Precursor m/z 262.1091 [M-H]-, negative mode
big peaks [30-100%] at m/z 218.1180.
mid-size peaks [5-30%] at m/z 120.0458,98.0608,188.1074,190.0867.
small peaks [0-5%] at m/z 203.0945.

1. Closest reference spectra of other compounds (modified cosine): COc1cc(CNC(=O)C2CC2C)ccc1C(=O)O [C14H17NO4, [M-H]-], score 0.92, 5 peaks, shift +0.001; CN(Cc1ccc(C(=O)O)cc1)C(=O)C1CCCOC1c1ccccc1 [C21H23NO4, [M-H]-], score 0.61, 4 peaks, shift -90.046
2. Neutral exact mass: 263.1158
3. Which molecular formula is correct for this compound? C14H17NO4
4. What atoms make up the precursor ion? C14H16NO4-
5. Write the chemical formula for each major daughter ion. 218.1180 C13H16NO2-, 120.0458 C7H6NO-, 98.0608 C5H8NO-
6. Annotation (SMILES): COc1cc(CNC(=O)C2CCC2)ccc1C(=O)O
7. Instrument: Bruker timsTOF Pro 2
8. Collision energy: stepped 20/40/60 eV
9. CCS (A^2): 173.2
